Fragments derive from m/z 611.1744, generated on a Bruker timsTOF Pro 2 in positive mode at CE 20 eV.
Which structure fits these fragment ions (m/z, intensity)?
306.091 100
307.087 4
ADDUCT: [2M+H]+
FORMULA: C14H15N3O3S
PRECURSOR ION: C28H31N6O6S2+
